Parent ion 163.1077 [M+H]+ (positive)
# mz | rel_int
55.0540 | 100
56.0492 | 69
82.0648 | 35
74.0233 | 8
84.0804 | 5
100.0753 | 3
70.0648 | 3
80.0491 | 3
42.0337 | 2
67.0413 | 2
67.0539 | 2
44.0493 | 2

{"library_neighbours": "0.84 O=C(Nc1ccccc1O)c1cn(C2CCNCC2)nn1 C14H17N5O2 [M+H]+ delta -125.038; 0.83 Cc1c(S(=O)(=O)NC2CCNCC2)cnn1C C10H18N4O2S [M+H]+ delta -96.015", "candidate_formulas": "C6H14N2O3 (-0.1 ppm)", "formula": "C6H14N2O3", "fragments": "84.0804 C5H10N+; 82.0648 C5H8N+; 74.0233 C2H4NO2+; 56.0492 C3H6N+; 55.0540 C4H7+", "class": "Organic acids and derivatives / Carboxylic acids and derivatives", "smiles": "NCC(O)CCC(N)C(=O)O", "name": "5-hydroxylysine", "instrument": "Orbitrap ID-X", "collision_energy": "60% (normalized)"}
